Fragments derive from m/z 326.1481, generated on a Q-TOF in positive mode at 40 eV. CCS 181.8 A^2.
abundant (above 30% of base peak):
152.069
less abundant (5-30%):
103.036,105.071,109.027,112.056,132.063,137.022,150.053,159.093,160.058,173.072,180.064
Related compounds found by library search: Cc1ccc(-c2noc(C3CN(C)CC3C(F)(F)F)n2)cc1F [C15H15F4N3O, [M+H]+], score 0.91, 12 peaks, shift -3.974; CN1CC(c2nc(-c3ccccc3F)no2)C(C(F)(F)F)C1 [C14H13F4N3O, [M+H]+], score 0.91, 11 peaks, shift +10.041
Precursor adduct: [M+H]+
Which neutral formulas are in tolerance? C8H20ClF4N7 (+1.0 ppm), C13H28ClN3S2 (-1.5 ppm), C16H18F3N3O (+1.9 ppm), C10H23N5O5S (-3.6 ppm), C13H22F3N3OS (-8.4 ppm); 36 CHNOPSFCl formulas within 10 ppm
From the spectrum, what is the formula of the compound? C16H18F3N3O
Formula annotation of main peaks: 173.072 C10H9N2O+; 152.069 C6H9F3N+; 132.063 C6H8F2N+; 109.027 C4H4F3+; 103.036 C5H5F2+
Which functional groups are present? tertiary amine; benzene ring; pyrrolidine; trifluoromethyl
Any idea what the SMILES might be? CCc1ccc(-c2noc(C3CN(C)CC3C(F)(F)F)n2)cc1
